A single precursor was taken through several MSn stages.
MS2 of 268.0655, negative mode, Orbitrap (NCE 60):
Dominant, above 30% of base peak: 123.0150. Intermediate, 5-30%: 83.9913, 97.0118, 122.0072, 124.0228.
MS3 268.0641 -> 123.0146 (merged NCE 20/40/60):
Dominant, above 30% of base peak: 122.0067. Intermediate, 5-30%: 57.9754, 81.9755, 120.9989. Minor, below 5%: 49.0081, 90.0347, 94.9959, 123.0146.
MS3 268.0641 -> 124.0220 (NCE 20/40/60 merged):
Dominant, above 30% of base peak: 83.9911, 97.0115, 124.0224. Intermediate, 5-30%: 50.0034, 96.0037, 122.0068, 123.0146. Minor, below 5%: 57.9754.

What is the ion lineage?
C12H14NO4S- -(C6H9O4)-> C6H5NS-
C12H14NO4S- -(C6H8O4)-> C6H6NS-
Adduct	[M-H]-
Formula	C12H15NO4S
Smiles	O=C(O)c1cc2c(s1)CCN2C(=O)OC(C)(C)C
